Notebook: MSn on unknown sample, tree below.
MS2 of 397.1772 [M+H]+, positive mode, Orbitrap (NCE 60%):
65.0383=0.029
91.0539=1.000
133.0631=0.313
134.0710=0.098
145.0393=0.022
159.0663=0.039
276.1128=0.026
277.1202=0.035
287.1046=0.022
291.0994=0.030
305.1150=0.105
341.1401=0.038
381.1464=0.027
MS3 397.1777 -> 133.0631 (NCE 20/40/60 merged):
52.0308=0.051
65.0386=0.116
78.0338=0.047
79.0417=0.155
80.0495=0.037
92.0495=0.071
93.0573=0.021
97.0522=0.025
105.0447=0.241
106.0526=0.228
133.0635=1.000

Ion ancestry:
C23H21N6O+ -(C16H14N3O)-> C7H7N3+
1. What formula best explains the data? C23H20N6O
2. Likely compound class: Diazanaphthalenes / Benzodiazines
3. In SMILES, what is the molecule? COc1cccc2c(NCc3ccccc3)nc(-n3c(N)nc4ccccc43)nc12
